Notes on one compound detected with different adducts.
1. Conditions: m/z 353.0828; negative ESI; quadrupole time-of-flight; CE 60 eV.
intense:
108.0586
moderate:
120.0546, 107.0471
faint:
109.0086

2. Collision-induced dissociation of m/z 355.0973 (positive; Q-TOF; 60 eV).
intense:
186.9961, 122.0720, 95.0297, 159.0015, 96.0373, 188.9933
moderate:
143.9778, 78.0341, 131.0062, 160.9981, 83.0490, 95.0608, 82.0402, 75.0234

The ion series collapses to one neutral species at 354.0901 from 353.0828 as [M-H]-, 354.0900 from 355.0973 as [M+H]+.
- Which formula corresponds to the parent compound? C15H16ClFN4O3
- Structure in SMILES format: COc1cc(Cl)c(F)c(C(=O)NCC2CCOC2c2ncn[nH]2)c1
